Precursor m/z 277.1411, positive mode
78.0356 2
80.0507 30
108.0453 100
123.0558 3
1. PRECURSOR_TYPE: [M+H]+
2. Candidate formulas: C12H16N6O2 (+1.3 ppm), C17H18F2O (+4.5 ppm), C11H21ClN4O2 (-5.4 ppm); 20 CHNOPSFCl formulas within 10 ppm
3. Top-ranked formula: C12H16N6O2
4. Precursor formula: C12H17N6O2+
5. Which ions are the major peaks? 108.0453 C6H6NO+, 80.0507 C5H6N+
6. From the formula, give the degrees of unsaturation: 8
7. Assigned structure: CC(C)Oc1ccc(CNC(=O)Cn2cnnn2)cn1
8. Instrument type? Bruker timsTOF Pro 2
9. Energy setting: 40 eV
10. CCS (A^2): 160.6
